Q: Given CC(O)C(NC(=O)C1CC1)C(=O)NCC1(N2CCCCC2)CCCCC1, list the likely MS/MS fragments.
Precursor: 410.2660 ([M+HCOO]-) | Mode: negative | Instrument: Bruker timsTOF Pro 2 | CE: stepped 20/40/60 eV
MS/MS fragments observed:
{"data": {"320.2359": [100, "C18H30N3O2-"], "364.2608": [25, "C20H34N3O3-"], "235.1452": [5, "C13H19N2O2-"], "98.0615": [2, "C5H8NO-"]}}
Collision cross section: 199.4
